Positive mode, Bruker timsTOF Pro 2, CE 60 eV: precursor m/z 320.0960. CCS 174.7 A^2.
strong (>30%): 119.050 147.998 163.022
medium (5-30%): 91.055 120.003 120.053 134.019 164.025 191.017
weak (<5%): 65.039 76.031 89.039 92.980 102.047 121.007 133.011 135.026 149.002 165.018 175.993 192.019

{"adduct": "[M+H]+", "formula": "C16H17NO4S", "fragments": "191.017 C10H7O2S+; 163.022 C9H7OS+; 147.998 C8H4OS+; 134.019 C8H6S+; 120.003 C7H4S+", "smiles": "COc1ccc2cc(C(=O)NC(CC3CC3)C(=O)O)sc2c1", "name": "3-cyclopropyl-2-[(6-methoxy-1-benzothiophen-2-yl)formamido]propanoic acid"}
